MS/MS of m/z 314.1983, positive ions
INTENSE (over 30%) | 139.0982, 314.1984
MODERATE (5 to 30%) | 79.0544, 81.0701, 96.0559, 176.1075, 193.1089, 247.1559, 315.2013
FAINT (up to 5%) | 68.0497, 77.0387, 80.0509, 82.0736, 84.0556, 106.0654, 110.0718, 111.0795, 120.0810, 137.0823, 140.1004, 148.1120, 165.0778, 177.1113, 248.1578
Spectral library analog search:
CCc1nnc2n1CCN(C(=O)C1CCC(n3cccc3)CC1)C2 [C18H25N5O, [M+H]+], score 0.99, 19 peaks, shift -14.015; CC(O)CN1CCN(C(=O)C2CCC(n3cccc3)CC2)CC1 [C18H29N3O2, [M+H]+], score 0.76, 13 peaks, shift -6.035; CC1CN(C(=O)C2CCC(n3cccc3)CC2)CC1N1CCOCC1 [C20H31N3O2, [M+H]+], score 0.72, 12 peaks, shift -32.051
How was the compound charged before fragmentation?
[M+H]+
Give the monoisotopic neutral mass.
313.1903
Which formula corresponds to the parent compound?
C17H23N5O
Top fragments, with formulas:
247.1559 C13H19N4O+; 193.1089 C9H13N4O+; 176.1075 C11H14NO+; 139.0982 C6H11N4+; 96.0559 C4H6N3+; 81.0701 C6H9+; 79.0544 C6H7+; 68.0497 C4H6N+
Functional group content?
amide
Give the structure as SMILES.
c1ccn(C2CCC(C(=O)N3CCn4c(C)nnc4C3)CC2)c1
Instrument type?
Bruker timsTOF Pro 2
Collision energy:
20/40/60 eV combined
CCS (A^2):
169.8
